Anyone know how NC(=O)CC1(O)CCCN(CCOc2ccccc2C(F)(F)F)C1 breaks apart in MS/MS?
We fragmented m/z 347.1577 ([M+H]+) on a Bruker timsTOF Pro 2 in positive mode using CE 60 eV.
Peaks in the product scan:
|peak_mz|RA|label|
|---:|---:|---:|
|95.0731|1.000|C6H9N+|
|80.0494|0.805|C5H6N+|
|108.0809|0.601|C7H10N+|
|96.0806|0.522|C6H10N+|
|94.0653|0.449|C6H8N+|
|122.0969|0.407|C8H12N+|
|123.1042|0.325|C8H13N+|
|82.0651|0.305|C5H8N+|
|143.0310|0.257||
|110.0964|0.155|C7H12N+|
|284.1260|0.105|C15H17F3NO+|
|79.0542|0.103|C6H7+|
|198.0727|0.100|C10H10F2NO+|
|141.0515|0.091|C8H7F2+|
|126.0915|0.089|C7H12NO+|
|149.0403|0.089|C9H6FO+|
CCS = 172.2
